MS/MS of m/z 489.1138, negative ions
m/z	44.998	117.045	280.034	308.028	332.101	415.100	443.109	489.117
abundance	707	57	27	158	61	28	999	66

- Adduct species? [M+HCOO]-
- Anyone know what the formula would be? C20H15F3N6O3
- NEUTRAL_LOSSES: CH2O2 (formic acid from the adduct) to 443.109
- Which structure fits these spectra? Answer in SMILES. CN(C(=O)Cn1cnc2c(nnn2-c2ccc(OC(F)(F)F)cc2)c1=O)c1ccccc1
- MS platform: Orbitrap ID-X
- Which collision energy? NCE 15
